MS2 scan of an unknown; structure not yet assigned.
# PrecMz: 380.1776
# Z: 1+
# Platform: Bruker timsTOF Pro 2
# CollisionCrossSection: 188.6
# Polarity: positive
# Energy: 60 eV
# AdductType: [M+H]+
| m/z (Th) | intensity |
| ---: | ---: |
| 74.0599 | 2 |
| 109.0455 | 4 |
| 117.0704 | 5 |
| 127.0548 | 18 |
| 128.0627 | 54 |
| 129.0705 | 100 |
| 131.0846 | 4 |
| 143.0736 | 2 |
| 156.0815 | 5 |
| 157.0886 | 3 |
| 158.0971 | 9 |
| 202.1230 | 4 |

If [M+H]+ is correct, the neutral compound is 380.1776 - 1.0073 = 379.1703 Da.
Candidate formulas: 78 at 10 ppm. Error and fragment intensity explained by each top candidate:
C15H22FN9S +0.1 ppm, 100%
C19H23F2N3O3 -1.1 ppm, 100%
C22H22FN3O2 +1.9 ppm, 100%
Fragment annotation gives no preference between C22H22FN3O2 and C15H22FN9S; C22H22FN3O2 is the formula (+1.9 ppm, RDBE 13).
Identify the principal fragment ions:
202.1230 C13H16NO+, loss of C9H7FN2O
157.0886 C11H11N+, loss of C11H12FN2O2
131.0846 C10H11+, loss of C12H12FN3O2
117.0704 C9H9+, loss of C13H14FN3O2
109.0455 C7H6F+, loss of C15H17N3O2; fluorobenzyl
The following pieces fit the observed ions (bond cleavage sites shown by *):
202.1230 *CN1CCOC2(CCc3ccccc32)C1
131.0846 *CC1(*)CCc2ccccc21
117.0704 *C1(*)CCc2ccccc21
109.0455 *Cc1cccc(F)c1
Match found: C22H22FN3O2 / Fc1cccc(Cc2noc(CN3CCOC4(CCc5ccccc54)C3)n2)c1
